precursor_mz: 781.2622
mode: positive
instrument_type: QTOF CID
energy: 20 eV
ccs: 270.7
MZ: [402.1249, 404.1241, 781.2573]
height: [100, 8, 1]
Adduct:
[2M+Na]+
Q: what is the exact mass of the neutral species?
379.1354
Formula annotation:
C21H21N3O2S
Which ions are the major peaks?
402.1249 C21H21N3NaO2S+
